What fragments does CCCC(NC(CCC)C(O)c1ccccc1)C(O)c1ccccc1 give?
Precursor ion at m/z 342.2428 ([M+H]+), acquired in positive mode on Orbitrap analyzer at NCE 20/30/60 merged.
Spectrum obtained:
strong (>30%): 342.242 [C22H32NO2+] 306.221 [C22H28N+] 162.128 [C11H16N+] 91.054 [C7H7+]
medium (5-30%): 324.232 [C22H30NO+] 145.101 [C11H13+] 120.080 [C8H10N+] 117.070 [C9H9+]
